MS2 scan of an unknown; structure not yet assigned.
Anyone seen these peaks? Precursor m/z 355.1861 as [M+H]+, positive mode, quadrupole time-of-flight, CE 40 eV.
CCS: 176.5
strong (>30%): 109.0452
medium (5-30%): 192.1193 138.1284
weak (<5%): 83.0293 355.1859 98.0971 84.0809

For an [M+H]+ ion, the uncharged species has mass 355.1861 - 1.0073 = 354.1788 Da.
Mass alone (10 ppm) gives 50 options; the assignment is C18H27FN2O2S, error +3.1 ppm, RDBE 6.
Product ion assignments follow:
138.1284 C9H16N+, loss of C9H12FNO2S
109.0452 C7H6F+, loss of C11H22N2O2S; fluorobenzyl
Likely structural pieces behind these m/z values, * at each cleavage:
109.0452 *Cc1ccc(F)cc1
Match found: C18H27FN2O2S / CC1CCC(C)N1C1CCCN(S(=O)(=O)Cc2ccc(F)cc2)C1
